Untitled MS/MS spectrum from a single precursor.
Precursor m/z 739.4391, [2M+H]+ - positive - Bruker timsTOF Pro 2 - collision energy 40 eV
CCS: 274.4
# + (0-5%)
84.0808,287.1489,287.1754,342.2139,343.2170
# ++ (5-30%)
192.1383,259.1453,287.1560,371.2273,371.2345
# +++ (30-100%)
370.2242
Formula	C20H27N5O2
Smiles	COc1ccccc1CC1CCCN1C(=O)c1cn(C2CCNCC2)nn1
